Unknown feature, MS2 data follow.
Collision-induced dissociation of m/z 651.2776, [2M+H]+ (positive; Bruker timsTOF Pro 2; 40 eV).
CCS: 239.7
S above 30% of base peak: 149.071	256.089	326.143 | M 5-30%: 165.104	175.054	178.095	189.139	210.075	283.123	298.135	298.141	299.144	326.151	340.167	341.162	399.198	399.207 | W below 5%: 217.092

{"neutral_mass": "325.1350", "formula": "C14H17F2N5O2", "rdbe": "8", "groups": "amide, methoxy, benzene ring", "smiles": "COc1ccc(C(=O)N(CC(F)F)C(C)C)cc1-n1cnnn1"}
